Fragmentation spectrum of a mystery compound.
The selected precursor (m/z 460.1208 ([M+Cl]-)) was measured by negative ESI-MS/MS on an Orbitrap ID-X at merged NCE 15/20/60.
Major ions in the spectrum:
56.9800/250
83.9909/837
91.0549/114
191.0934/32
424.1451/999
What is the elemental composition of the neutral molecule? C21H23N5O3S. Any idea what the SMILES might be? O=C(c1cncs1)N1CCC(Cc2cn(CCc3ccccc3)nn2)(C(=O)O)CC1.
